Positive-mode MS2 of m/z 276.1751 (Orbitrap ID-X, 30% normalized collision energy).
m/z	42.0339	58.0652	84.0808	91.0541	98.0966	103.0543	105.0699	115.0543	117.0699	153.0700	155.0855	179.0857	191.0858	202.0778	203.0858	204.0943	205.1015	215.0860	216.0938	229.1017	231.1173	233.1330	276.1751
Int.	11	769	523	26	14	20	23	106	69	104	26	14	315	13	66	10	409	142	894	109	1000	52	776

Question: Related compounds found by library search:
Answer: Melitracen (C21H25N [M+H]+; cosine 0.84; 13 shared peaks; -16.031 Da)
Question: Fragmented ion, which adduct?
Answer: [M+H]+
Question: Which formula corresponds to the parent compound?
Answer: C20H21N
Question: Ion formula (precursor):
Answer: C20H22N+
Question: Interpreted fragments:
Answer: 231.1173 C18H15+; 216.0938 C17H12+; 58.0652 C3H8N+
Question: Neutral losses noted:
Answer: C2H7N (dimethylamine or ethylamine) to 231.1173
Question: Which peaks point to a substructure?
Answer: 58.0652 = dimethyliminium
Question: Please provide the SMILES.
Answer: CN(C)CCC=C1c2ccccc2C=Cc2ccccc21
Question: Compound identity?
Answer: cyclobenzaprine
